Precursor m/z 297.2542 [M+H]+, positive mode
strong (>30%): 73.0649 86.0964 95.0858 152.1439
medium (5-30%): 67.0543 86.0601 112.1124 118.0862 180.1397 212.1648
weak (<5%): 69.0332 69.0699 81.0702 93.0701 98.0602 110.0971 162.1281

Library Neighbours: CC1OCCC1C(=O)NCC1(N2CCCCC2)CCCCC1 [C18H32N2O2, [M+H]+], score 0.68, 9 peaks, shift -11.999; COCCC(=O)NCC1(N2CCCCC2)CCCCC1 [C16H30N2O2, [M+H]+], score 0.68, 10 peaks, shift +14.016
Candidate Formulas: C17H32N2O2 (+1.8 ppm), C10H29FN8O (+7.0 ppm)
Formula: C17H32N2O2
Fragments: 152.1439 C10H18N+, 112.1124 C7H14N+, 95.0858 C7H11+, 86.0964 C5H12N+, 73.0649 C4H9O+
Smiles: COC(C)(C)C(=O)NCC1(N2CCCCC2)CCCCC1
Instrument: Bruker timsTOF Pro 2
Collision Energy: 40 eV
Ccs: 171.9
